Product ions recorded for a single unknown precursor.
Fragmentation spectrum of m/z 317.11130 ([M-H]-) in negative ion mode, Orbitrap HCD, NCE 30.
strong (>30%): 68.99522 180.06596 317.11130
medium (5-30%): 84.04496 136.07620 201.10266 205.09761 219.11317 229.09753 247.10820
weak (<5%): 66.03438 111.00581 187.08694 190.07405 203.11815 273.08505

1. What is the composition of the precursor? C14H16F3N2O3-
2. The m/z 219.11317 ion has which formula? C12H15N2O2-
3. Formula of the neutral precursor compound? C14H17F3N2O3
4. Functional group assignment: amide; pyridine; morpholine; trifluoromethyl
5. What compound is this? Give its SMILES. CC(C)c1ccc(C(=O)N2CCOC(C(F)(F)F)C2)c(=O)[nH]1
